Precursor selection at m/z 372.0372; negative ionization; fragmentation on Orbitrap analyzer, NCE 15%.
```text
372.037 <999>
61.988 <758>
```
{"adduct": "[M+Cl]-", "formula": "C16H20BrNO2", "rdbe": "7"}
